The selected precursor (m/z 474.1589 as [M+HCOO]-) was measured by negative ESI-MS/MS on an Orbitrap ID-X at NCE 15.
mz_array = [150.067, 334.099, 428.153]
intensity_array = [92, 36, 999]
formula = C24H20FN5O2
fragments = 428.153 C24H19FN5O2-, 334.099 C19H13FN3O2-, 150.067 C7H8N3O-
smiles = c1ccc(-n2cc(CC(=O)NCC(=O)Nc3cccnc3)c(-c3ccc(F)cc3)n2)cc1
